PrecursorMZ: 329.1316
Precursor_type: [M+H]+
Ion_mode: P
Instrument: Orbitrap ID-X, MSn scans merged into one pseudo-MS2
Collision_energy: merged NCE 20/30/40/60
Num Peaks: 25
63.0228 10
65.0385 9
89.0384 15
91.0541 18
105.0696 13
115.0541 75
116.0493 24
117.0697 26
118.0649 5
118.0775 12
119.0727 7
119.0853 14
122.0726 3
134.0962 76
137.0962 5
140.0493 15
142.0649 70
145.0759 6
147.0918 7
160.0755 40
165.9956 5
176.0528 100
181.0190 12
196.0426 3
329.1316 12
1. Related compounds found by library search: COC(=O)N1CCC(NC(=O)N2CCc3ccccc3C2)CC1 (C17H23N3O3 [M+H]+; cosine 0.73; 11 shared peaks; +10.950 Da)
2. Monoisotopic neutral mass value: 328.1245
3. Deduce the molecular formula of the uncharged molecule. C18H20N2O2S
4. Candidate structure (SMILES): COc1ccc(OC)c(NC(=S)N2CCc3ccccc3C2)c1
5. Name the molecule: N-(2,5-dimethoxyphenyl)-3,4-dihydro-2(1H)-isoquinolinecarbothioamide
